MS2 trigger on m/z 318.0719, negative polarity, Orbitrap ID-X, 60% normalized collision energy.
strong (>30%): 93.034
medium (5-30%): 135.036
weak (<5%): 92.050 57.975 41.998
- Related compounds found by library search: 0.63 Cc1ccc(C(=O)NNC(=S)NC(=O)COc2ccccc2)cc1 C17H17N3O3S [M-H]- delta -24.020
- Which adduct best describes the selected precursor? [M-H]-
- Formula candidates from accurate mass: C15H14FN3O2S (+0.3 ppm), C10H17F3NO5P (-1.5 ppm), C10H15ClFN7S (+3.0 ppm), C9H17Cl2F2N5O (+4.2 ppm); 31 CHNOPSFCl formulas within 5 ppm
- Composition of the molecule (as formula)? C15H14FN3O2S
- What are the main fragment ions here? 93.034 C6H5O-, 92.050 C6H6N-
- Motif-indicating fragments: 41.998 = cyanate
- Unsaturation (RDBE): 10
- Substructure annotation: amide; aniline nitrogen; benzene ring; aryl fluoride
- In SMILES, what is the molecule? c1(NC(=S)NNC(=O)COc2ccccc2)ccc(F)cc1
